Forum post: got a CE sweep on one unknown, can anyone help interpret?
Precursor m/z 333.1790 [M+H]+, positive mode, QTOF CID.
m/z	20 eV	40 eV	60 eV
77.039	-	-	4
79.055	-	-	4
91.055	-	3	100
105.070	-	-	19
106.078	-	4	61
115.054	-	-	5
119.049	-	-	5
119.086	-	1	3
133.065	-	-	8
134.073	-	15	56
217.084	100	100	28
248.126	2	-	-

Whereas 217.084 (C11H12F3O+) is the most intense fragment under gentle conditions, 91.055 (C7H7+) prevails under harsh ones.
Q: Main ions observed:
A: 217.084 C11H12F3O+, 134.073 C9H10O+, 106.078 C8H10+, 105.070 C8H9+, 91.055 C7H7+
Q: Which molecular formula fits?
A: C16H23F3N2O2
Q: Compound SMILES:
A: Cc1cc(CN(C)C(=O)C(C)(C)N)cc(C)c1OCC(F)(F)F
Q: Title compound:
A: 2-amino-N-{[3,5-dimethyl-4-(2,2,2-trifluoroethoxy)phenyl]methyl}-N,2-dimethylpropanamide
